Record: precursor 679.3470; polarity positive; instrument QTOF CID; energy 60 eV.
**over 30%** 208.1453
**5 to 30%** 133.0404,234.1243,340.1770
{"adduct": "[2M+H]+", "fragments": "340.1770 C18H22N5O2+; 234.1243 C12H16N3O2+; 208.1453 C11H18N3O+; 133.0404 C7H5N2O+", "formula": "C18H21N5O2", "smiles": "CCc1nnc(C23CCCC2CN(C(=O)c2cc(C#N)[nH]c2C)C3)o1"}
